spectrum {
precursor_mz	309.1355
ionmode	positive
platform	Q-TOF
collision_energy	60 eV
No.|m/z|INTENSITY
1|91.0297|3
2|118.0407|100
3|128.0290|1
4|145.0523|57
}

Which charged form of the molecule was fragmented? [M+H]+
Which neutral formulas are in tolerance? C10H21F4N2O2P (+1.8 ppm), C17H16N4O2 (+2.9 ppm), C14H20ClF3N2 (+4.9 ppm), C14H17F5N2 (-9.6 ppm); 35 CHNOPSFCl formulas within 10 ppm
Composition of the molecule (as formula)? C17H16N4O2
Annotation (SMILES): CC1COc2ccccc2CN1C(=O)c1ccc2nc[nH]c2n1
